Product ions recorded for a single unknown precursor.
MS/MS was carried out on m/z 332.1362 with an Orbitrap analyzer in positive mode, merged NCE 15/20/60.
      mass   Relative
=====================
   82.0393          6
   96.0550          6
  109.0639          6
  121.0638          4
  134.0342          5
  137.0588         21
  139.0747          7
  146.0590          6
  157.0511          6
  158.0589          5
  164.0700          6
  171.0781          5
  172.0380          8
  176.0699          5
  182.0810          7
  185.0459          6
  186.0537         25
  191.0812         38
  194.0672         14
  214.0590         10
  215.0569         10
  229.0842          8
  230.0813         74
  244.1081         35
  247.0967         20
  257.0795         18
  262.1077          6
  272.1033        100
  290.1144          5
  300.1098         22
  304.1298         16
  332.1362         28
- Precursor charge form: [M+H]+
- The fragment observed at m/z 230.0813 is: C13H12NO3+
- Assigned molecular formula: C15H17N5O4
- Rings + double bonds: 10
- What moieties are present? ester, methoxy, benzene ring
- Please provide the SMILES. C1(C(=O)OC)=C(C)Nc2nnnn2C1c1ccc(OC)cc1OC
